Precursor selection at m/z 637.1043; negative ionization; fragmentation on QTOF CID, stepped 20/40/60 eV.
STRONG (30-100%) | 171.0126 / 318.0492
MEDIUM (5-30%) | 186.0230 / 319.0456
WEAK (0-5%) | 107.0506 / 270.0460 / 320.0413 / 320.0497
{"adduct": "[2M-H]-", "neutral_mass": "319.0548", "formula": "C12H17NO5S2", "smiles": "C(=O)(O)C(CCSC)NS(=O)(=O)c1ccccc1OC"}
